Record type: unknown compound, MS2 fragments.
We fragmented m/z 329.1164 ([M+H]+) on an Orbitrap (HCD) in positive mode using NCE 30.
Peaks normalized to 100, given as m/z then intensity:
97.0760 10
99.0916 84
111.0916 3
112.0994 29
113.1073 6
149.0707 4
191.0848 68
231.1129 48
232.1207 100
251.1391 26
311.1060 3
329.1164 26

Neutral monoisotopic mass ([M+H]+): 329.1164 - 1.0073 = 328.1091 Da
Candidate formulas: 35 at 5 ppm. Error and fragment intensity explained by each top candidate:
C14H20N2O5S -0.5 ppm, 100%
C12H14F2N6O3 -1.3 ppm, 93%
C13H18FN4O3P -2.8 ppm, 100%
C14H18ClFN4O2 -3.4 ppm, 92%
C9H15F3N6O4 -4.8 ppm, 91%
Result: C14H20N2O5S (-0.5 ppm, RDBE 6). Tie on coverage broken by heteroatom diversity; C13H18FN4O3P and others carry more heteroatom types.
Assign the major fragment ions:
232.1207 C13H16N2O2+, loss of CH5O3S
231.1129 C13H15N2O2+, loss of CH6O3S
191.0848 C7H15N2O2S+, loss of C7H6O3
112.0994 C6H12N2+, loss of C8H9O5S
99.0916 C5H11N2+, loss of C9H10O5S
Fragment-to-structure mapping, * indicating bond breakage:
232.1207 *C(=O)c1cccc(OCCN2CCN(*)CC2)c1
231.1129 *C(=O)c1cccc(OCCN2CCN(*)CC2)c1
191.0848 *CCN1CCN(S(C)(=O)=O)CC1
112.0994 *CCN1CCN(*)CC1
Taken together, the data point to CS(=O)(=O)N1CCN(CCOc2cccc(C(=O)O)c2)CC1 (C14H20N2O5S).
